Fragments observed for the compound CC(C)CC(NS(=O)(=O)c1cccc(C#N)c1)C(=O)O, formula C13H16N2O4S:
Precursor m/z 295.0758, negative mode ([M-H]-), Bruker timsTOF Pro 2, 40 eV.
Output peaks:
Peak m/z & Height & assignment \\
102.0345 & 100.0 & C7H4N- \\
117.0454 & 53.4 &  \\
181.0080 & 51.0 & C7H5N2O2S- \\
165.9966 & 16.8 & C7H4NO2S- \\
118.0291 & 3.2 &  \\
Ion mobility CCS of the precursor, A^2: 164.4
